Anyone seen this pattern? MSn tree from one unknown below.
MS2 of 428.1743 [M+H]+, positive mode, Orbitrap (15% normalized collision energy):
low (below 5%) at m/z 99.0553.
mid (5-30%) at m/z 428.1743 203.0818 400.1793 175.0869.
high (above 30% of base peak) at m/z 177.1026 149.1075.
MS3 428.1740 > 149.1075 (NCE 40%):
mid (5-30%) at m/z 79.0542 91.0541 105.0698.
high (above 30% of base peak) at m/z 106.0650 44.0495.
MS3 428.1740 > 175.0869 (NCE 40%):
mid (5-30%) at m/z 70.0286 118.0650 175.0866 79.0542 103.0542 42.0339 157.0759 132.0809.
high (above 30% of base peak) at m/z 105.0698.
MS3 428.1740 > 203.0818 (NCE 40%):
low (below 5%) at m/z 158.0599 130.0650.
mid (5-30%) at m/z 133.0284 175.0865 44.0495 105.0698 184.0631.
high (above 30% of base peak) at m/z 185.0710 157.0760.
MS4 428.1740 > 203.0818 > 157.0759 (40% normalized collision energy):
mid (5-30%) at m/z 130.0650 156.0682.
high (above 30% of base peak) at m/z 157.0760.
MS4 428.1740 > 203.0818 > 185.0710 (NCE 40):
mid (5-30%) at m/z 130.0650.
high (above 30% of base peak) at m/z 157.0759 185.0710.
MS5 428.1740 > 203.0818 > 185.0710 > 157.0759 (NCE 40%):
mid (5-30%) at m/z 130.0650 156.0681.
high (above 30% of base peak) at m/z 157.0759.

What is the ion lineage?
C23H27ClN3O3+ -(C14H14ClNO3)-> C9H13N2+
C23H27ClN3O3+ -(C13H16ClNO2)-> C10H11N2O+
C23H27ClN3O3+ -(C12H16ClNO)-> C11H11N2O2+ -(CH2O2)-> C10H9N2+
C23H27ClN3O3+ -(C12H16ClNO)-> C11H11N2O2+ -(H2O)-> C11H9N2O+ -(CO)-> C10H9N2+
FORMULA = C23H26ClN3O3
SMILES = O=C1NCCN(C(=O)NCC2(c3cccc(Cl)c3)CCOCC2)C1c1ccccc1
